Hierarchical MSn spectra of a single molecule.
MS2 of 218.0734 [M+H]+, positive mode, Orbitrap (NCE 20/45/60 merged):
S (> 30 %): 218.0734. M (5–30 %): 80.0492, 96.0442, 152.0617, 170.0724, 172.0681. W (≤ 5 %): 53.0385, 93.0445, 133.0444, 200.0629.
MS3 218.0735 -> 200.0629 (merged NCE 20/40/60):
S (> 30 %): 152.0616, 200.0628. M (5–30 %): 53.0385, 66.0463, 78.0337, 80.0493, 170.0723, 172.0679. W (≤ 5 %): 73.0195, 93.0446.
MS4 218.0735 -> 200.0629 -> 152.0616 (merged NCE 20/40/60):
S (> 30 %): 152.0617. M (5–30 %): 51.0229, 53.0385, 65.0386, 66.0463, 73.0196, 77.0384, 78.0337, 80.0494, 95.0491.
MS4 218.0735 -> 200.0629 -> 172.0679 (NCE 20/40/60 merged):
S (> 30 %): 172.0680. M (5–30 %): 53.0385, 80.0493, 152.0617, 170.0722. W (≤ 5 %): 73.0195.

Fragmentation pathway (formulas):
C8H10F2N3O2+ -(H2O)-> C8H8F2N3O+ -(CHFO)-> C7H7FN3+
C8H10F2N3O2+ -(H2O)-> C8H8F2N3O+ -(CO)-> C7H8F2N3+
1. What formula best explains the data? C8H9F2N3O2
2. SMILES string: O=C(O)C1CCc2nnc(C(F)F)n2C1
